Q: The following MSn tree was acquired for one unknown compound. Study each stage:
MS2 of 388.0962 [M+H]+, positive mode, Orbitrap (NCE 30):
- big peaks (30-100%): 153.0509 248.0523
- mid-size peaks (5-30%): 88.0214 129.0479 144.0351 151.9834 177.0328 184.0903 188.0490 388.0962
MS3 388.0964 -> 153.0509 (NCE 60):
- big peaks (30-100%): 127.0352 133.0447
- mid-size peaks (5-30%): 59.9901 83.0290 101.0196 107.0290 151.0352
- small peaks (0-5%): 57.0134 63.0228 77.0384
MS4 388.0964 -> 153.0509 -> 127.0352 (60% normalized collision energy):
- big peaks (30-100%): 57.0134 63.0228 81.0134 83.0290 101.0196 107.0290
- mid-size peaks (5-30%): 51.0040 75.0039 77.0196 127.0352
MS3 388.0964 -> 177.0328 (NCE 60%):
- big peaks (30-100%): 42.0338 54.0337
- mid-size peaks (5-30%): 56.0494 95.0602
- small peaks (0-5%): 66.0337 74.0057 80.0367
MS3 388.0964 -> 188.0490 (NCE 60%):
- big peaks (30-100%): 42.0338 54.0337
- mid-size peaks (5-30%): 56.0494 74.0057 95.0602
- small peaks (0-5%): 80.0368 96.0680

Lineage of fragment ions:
C16H20F2N3O2S2+ -(C7H13N3O2S2)-> C9H7F2+ -(C2H2)-> C7H5F2+
C16H20F2N3O2S2+ -(C10H10F2S)-> C6H10N3O2S+
formula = C16H19F2N3O2S2
smiles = Cc1nc(S(=O)(=O)N2CCSC(c3cc(F)ccc3F)CC2)cn1C
